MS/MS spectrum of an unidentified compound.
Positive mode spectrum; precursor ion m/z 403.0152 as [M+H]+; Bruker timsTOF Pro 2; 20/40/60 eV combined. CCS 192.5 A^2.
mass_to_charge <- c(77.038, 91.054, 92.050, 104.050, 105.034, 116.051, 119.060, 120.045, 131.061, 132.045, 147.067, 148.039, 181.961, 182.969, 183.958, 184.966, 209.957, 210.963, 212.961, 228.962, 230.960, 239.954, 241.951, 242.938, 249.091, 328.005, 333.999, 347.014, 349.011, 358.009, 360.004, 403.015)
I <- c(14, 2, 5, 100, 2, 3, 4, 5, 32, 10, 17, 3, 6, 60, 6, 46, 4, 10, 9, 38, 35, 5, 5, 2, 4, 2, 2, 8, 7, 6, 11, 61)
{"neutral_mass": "402.0076", "precursor_ion": "C15H12BrN6O3+", "formula": "C15H11BrN6O3", "rdbe": "13", "smiles": "c1ccc(-c2nnn(CC(=O)Nc3ccc([N+](=O)[O-])cc3Br)n2)cc1"}
